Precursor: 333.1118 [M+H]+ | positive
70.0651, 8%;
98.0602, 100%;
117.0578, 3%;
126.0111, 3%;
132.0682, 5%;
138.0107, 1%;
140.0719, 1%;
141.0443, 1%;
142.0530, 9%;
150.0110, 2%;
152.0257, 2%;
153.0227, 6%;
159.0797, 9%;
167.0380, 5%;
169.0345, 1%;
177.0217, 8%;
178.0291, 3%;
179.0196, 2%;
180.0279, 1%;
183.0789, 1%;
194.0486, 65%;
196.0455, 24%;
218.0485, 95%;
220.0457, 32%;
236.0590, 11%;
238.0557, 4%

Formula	C16H17ClN4O2
Precursor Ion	C16H18ClN4O2+
Smiles	O=C(CC1CCCC(=O)N1)Nc1ccn(-c2ccc(Cl)cc2)n1
Name	N-[1-(4-chlorophenyl)-1H-pyrazol-3-yl]-2-(6-oxopiperidin-2-yl)acetamide
Instrument	Bruker timsTOF Pro 2
Collision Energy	40 eV
Ccs	182.8
